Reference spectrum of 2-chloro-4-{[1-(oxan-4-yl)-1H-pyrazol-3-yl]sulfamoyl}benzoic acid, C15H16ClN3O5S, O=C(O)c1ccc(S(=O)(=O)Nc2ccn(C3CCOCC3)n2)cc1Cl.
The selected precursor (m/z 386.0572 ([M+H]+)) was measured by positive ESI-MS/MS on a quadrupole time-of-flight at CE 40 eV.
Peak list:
strong (>30%): 83.048 85.065 95.048 192.032 202.957 220.028 236.022 302.000 314.000
medium (5-30%): 67.054 82.041 96.057 152.003 154.990 156.056 165.020 167.105 220.969 237.031 283.993
CCS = 186.1
